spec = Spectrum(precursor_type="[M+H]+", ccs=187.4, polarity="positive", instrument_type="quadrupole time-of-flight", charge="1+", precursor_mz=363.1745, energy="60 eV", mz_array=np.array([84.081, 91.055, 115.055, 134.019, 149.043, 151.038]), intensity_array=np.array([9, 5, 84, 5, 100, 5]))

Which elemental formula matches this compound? C19H26N2O3S
Structural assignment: CCN(CC(=O)O)C1CCN(C(=O)C2SCCc3ccccc32)CC1
